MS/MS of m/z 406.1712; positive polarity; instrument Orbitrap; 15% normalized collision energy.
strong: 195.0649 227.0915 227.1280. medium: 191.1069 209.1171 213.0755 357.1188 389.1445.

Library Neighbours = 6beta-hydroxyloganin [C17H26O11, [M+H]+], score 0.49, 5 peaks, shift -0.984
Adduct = [M+NH4]+
Candidate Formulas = C10H23F2N8O2PS (+0.9 ppm), C13H20F4N4O5 (+1.0 ppm), C17H24O10 (+1.1 ppm), C8H21ClF4N8O3 (+3.2 ppm), C18H26ClFN2O2S (-3.6 ppm); 62 CHNOPSFCl formulas within 5 ppm
Formula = C17H24O10
Neutral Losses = H3N (ammonia from the adduct) to 389.1445
Class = Prenol lipids / Terpene glycosides
Smiles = COC(=O)C1=COC(OC2OC(CO)C(O)C(O)C2O)C2C(C)CC(=O)C12
Name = Verbenalin
Main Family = Verbenaceae
